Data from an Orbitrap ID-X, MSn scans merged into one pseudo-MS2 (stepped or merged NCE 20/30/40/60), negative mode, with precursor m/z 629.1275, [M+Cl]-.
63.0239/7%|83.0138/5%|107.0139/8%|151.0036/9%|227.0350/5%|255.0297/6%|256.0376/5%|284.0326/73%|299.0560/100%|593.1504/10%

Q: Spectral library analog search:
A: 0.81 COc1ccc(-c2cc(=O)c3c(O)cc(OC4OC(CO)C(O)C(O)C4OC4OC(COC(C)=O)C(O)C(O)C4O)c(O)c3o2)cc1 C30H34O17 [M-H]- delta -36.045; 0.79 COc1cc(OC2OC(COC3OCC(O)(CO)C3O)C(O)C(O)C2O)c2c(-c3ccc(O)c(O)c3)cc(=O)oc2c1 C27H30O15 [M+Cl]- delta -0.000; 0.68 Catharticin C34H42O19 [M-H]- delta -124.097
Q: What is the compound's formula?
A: C27H30O15
Q: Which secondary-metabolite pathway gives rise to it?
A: Shikimates and Phenylpropanoids / Flavonoids / Flavones
Q: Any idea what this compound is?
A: 3'-Methoxyapiin
Q: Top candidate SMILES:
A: c1(=O)cc(-c2ccc(O)c(OC)c2)oc2cc(OC3OC(CO)C(O)C(O)C3OC3OCC(O)(CO)C3O)cc(O)c12
Q: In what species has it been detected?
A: Apium graveolens
